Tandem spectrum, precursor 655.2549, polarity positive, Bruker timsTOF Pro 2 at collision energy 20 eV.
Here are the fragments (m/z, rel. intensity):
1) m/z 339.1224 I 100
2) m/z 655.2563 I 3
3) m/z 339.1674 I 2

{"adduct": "[2M+Na]+", "neutral_mass": "316.1324", "formula": "C19H16N4O", "fragments": "339.1224 C19H16N4NaO+"}
